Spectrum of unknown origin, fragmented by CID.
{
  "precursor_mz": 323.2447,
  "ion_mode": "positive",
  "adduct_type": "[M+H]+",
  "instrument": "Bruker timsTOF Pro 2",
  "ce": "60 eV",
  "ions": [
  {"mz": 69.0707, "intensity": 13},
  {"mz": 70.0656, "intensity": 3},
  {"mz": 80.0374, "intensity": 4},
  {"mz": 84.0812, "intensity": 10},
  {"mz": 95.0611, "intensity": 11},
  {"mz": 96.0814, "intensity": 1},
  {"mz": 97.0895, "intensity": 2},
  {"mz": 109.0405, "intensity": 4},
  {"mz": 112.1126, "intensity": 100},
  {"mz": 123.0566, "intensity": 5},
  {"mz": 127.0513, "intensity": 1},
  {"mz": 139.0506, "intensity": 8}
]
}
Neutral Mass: 322.2369
Precursor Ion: C17H31N4O2+
Fragments: 112.1126 C7H14N+; 95.0611 C5H7N2+; 69.0707 C5H9+
Diagnostic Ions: 84.0812 = tetrahydropyridinium (piperidine type)
Formula: C17H30N4O2
Rdbe: 5
Groups: ester; secondary amine; tertiary amine; piperidine; pyrazole
Smiles: CC1CC(NCc2c(C(=O)OC(C)(C)C)cnn2C)CCN1C
Name: tert-butyl 5-{[(1,2-dimethylpiperidin-4-yl)amino]methyl}-1-methyl-1H-pyrazole-4-carboxylate
